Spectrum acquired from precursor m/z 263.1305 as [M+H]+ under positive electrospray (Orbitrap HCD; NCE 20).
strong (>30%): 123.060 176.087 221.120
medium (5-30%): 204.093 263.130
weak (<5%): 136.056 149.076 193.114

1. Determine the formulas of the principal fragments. 221.120 C11H14FN4+; 204.093 C11H11FN3+; 123.060 C8H8F+
2. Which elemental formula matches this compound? C13H15FN4O
3. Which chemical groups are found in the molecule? amide, benzene ring, aryl fluoride
4. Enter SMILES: CC(=O)NCc1cn(Cc2cc(C)ccc2F)nn1
5. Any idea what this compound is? N-({1-[(2-fluoro-5-methylphenyl)methyl]-1H-1,2,3-triazol-4-yl}methyl)acetamide
